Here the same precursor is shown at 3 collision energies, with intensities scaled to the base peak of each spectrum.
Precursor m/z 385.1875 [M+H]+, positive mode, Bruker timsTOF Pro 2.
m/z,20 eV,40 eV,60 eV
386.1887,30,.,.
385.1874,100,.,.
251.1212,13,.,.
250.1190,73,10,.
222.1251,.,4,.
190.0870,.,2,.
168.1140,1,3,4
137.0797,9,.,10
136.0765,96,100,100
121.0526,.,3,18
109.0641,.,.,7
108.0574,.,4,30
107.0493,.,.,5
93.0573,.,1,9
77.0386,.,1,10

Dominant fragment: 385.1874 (C20H25N4O4+) at low energy, 136.0765 (C8H10NO+) at high energy.
{"fragments": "250.1190 C12H16N3O3+, 136.0765 C8H10NO+, 108.0574 C5H6N3+", "formula": "C20H24N4O4", "smiles": "COc1cccc(N2CC(C(=O)N3CCC(c4nc(C)no4)CC3)CC2=O)c1"}
